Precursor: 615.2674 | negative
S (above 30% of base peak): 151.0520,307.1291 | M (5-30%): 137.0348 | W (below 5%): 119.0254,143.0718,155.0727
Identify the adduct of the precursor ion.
[2M-H]-
Give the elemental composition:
C15H20N2O5
Product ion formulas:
307.1291 C15H19N2O5-, 151.0520 C7H7N2O2-, 137.0348 C6H5N2O2-
SMILES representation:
COc1cccnc1C(=O)NCC(C(=O)O)C1CCOCC1
MS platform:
Bruker timsTOF Pro 2
Collision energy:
60 eV
Collision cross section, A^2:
237.8
